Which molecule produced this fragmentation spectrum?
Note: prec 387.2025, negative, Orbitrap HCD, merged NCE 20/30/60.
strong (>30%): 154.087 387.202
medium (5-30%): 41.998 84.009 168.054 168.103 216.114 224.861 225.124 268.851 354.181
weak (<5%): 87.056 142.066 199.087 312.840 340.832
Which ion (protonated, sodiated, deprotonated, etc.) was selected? [M-H]-
State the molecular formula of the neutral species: C20H28N4O4
Give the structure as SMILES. CNC(=O)C(Cc1c[nH]c2ccccc12)NC(=O)C(CC(=O)NO)CC(C)C
Name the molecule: Ilomastat
